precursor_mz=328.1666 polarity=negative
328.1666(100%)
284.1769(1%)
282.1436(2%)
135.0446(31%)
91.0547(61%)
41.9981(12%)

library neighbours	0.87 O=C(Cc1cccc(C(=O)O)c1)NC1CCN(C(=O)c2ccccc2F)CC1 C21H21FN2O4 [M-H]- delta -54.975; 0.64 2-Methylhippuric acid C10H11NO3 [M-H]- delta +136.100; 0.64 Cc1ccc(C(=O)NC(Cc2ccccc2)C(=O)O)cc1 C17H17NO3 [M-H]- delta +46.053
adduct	[M-H]-
neutral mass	329.1739
candidate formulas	C18H23N3O3 (-0.2 ppm), C15H27ClF3NO (+1.7 ppm), C12H29Cl2N5O (-3.2 ppm); 16 CHNOPSFCl formulas within 5 ppm
formula	C18H23N3O3
groups	carboxylic acid, amide, benzene ring, pyrazole
smiles	CCC(NC(=O)Cc1cccc(C(=O)O)c1)c1c(C)nn(C)c1C
instrument	Orbitrap ID-X
collision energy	merged NCE 20/30/60
